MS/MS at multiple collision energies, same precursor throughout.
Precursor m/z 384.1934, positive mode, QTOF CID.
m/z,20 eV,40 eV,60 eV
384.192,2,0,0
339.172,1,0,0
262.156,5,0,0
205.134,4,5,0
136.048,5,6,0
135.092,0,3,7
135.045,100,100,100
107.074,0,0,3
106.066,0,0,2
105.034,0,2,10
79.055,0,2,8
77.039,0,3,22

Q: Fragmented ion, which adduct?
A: [M+H]+
Q: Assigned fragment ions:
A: 135.045 C8H7O2+, 105.034 C7H5O+, 77.039 C6H5+
Q: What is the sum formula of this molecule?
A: C21H25N3O4
Q: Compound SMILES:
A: CCCC(=O)Nc1cccc(NCC(=O)NCc2ccc3c(c2)OCO3)c1C
